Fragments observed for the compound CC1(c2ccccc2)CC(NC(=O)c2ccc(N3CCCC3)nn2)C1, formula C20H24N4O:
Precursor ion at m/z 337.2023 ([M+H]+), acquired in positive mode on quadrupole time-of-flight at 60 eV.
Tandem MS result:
30-100%: m/z 77.0386 91.0543 115.0547 117.0700 120.0812 148.0784 219.1246
5-30%: m/z 176.0826
